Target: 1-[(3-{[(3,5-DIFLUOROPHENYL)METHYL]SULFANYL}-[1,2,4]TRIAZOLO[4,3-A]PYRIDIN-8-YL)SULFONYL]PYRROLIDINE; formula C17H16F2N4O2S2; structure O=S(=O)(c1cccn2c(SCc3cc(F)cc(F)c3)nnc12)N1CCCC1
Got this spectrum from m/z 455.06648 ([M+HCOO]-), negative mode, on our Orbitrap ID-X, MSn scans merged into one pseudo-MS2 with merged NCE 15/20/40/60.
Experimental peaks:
below 5% | 226.06545
5-30% | 116.02451, 409.06121
above 30% of base peak | 44.99773, 251.06066
